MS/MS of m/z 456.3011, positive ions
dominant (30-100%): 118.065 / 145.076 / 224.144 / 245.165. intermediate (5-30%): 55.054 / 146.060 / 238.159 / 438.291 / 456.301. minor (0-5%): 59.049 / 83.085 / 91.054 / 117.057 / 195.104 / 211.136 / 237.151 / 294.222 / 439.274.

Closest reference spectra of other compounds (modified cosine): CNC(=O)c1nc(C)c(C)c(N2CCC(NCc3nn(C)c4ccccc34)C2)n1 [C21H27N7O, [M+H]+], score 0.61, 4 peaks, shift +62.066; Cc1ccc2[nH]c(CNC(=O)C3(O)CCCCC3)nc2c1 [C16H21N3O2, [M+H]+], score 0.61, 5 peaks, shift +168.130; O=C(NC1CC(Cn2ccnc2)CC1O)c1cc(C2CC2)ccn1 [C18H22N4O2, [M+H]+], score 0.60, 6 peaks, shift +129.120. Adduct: [M+H]+. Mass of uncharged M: 455.2937. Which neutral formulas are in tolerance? C30H37N3O (+0.4 ppm), C19H42FN5O4S (-0.7 ppm), C23H34FN9 (+3.7 ppm), C21H44Cl2FN5 (-4.3 ppm); 32 CHNOPSFCl formulas within 5 ppm. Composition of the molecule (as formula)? C30H37N3O. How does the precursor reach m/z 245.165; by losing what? C15H17N. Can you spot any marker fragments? 91.054 = benzyl/tropylium. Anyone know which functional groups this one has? amide; primary amine; benzene ring; pyridine. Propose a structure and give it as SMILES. CCCc1ccc(-c2ccc(N(CC(N)C(C)CC)C(=O)C3CC3c3ccccn3)cc2)cc1. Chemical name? (1R,2R)-2-PCCA. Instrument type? Orbitrap ID-X. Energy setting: stepped or merged NCE 20/30/60.
